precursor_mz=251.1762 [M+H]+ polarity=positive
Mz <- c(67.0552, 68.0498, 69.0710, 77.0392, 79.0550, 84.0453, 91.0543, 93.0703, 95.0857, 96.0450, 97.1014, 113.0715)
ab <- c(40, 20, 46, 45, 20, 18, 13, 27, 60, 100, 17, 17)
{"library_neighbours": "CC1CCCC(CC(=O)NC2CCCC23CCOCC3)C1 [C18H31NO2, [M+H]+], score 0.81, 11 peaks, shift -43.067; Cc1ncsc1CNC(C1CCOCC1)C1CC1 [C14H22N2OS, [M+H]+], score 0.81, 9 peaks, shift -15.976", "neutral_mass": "250.1681", "formula": "C14H22N2O2", "smiles": "Cc1conc1CNC(=O)CC1CCCCC1C", "instrument": "Bruker timsTOF Pro 2", "collision_energy": "60 eV", "ccs": "162.4"}
